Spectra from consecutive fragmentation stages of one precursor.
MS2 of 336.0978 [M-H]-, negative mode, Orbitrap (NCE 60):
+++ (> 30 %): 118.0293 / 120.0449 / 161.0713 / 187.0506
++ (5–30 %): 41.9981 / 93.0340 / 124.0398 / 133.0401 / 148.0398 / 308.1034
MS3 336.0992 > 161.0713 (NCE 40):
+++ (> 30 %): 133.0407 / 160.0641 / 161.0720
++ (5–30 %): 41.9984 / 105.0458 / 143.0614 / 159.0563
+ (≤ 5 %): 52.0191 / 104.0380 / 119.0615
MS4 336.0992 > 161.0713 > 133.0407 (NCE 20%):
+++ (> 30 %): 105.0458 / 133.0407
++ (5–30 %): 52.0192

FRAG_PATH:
C18H14N3O4- -(C9H5NO3)-> C9H9N2O- -(C2H4)-> C7H5N2O-
Determine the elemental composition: C18H15N3O4. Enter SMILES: O=C1CCc2cc(NC(=O)c3ccc4c(c3)OCC(=O)N4)ccc2N1.
